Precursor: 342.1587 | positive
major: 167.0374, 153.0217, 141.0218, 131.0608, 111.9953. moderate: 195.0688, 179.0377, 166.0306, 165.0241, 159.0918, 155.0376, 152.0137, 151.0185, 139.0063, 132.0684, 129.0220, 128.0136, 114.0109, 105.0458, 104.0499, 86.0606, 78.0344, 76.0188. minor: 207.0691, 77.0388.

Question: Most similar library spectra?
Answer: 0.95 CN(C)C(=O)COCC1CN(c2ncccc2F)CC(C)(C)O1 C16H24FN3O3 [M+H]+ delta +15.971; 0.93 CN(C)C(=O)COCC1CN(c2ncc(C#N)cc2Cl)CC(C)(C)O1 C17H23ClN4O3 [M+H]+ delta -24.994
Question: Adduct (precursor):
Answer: [M+H]+
Question: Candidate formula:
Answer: C16H24ClN3O3
Question: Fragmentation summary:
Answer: 167.0374 C8H8ClN2+; 153.0217 C7H6ClN2+; 141.0218 C6H6ClN2+; 131.0608 C8H7N2+; 111.9953 C5H3ClN+
Question: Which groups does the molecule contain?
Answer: amide, pyridine, morpholine, aryl chloride
Question: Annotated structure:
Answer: C1N(c2ncccc2Cl)CC(COCC(=O)N(C)C)OC1(C)C
Question: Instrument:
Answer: Bruker timsTOF Pro 2
Question: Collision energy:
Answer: 60 eV
Question: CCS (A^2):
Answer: 175.4
